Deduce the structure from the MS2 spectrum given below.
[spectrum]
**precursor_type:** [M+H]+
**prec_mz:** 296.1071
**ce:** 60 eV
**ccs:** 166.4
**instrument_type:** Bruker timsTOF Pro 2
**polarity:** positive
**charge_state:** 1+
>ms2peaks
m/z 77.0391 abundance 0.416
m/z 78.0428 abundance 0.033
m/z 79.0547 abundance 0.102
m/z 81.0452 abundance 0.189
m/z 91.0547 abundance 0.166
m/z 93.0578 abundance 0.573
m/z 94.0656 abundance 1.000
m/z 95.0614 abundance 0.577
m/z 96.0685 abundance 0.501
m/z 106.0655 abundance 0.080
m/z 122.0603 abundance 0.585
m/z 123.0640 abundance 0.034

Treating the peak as [M+H]+ leaves a neutral of 296.1071 - 1.0073 = 295.0998 Da.
There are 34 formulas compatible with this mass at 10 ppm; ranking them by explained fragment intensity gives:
C10H18FN3O4S -1.3 ppm, 100%
C8H12F3N7O2 -2.1 ppm, 100%
C13H17N3O3S +2.6 ppm, 100%
C10H15F2N3O5 +6.3 ppm, 100%
C11H14FN7S -5.8 ppm, 99%
No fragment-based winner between C13H17N3O3S and C8H12F3N7O2; C13H17N3O3S is assigned (+2.6 ppm, RDBE 7).
Main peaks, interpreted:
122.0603 C7H8NO+, loss of C6H10N2O2S
96.0685 C5H8N2+, loss of C8H10NO3S
95.0614 C5H7N2+, loss of C8H11NO3S
94.0656 C6H8N+, loss of C7H10N2O3S
93.0578 C6H7N+, loss of C7H11N2O3S
81.0452 C4H5N2+, loss of C9H13NO3S
77.0391 C6H5+, loss of C7H13N3O3S; phenyl
Structure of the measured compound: N-(2-methoxy-5-methylphenyl)-1,3-dimethyl-1H-pyrazole-4-sulfonamide, C13H17N3O3S, COc1ccc(C)cc1NS(=O)(=O)c1cn(C)nc1C.
